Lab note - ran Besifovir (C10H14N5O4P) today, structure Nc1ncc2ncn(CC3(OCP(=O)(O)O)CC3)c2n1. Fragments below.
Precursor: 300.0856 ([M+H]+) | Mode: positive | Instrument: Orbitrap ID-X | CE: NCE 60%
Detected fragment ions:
| m/z | rel. int. |
|---|---|
| 43.0178 | 3 |
| 53.0385 | 6 |
| 64.9785 | 19 |
| 71.0490 | 32 |
| 94.0398 | 5 |
| 109.0508 | 14 |
| 112.9997 | 11 |
| 136.0618 | 100 |
| 137.0457 | 3 |
